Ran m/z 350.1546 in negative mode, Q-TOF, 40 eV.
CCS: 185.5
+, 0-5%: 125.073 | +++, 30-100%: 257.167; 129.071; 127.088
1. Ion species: [M-H]-
2. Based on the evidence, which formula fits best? C17H25N3O3S
3. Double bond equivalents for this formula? 7
4. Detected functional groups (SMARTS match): amide, sulfonamide, benzene ring, piperidine
5. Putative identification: N-(5-methyl-2,3-dihydro-1H-inden-1-yl)-1-(methylsulfamoyl)piperidine-4-carboxamide
6. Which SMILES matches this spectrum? CNS(=O)(=O)N1CCC(C(=O)NC2CCc3cc(C)ccc32)CC1
